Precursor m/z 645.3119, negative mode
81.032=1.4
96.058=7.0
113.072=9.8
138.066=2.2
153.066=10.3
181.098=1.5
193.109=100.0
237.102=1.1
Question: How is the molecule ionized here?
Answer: [2M-H]-
Question: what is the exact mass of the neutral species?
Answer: 323.1594
Question: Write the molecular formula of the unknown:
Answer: C14H21N5O4
Question: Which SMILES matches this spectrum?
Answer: CC(C)NC(=O)N1CCCC1C(=O)Nc1ccn(CC(=O)O)n1
Question: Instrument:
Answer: Bruker timsTOF Pro 2
Question: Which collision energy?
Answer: 60 eV
Question: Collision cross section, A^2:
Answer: 241.7
